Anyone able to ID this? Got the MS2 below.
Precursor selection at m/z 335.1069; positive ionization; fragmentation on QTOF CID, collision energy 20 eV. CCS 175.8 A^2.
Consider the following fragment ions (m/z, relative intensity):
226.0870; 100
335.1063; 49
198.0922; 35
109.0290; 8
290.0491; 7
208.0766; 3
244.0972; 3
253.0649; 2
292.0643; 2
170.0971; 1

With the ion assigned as [M+H]+, the free molecule has mass 335.1069 - 1.0073 = 334.0996.
Of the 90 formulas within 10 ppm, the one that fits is C16H18N2O4S (+2.7 ppm, RDBE 9).
With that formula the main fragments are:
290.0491 C14H12NO4S+, loss of dimethylamine or ethylamine (C2H7N)
226.0870 C14H12NO2+, loss of C2H7NO2S
208.0766 C14H10NO+, loss of C2H9NO3S
198.0922 C13H12NO+, loss of C3H7NO3S
109.0290 C6H5O2+, loss of C10H14N2O2S
Fragment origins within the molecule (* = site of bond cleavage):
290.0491 *S(=O)(=O)c1ccc2c(c1)N(C(=O)c1ccoc1C)CC2
226.0870 *c1ccc2c(c1)N(C(=O)c1ccoc1C)CC2
109.0290 *C(=O)c1ccoc1C
Compound: CCNS(=O)(=O)c1ccc2c(c1)N(C(=O)c1ccoc1C)CC2; Formula: C16H18N2O4S
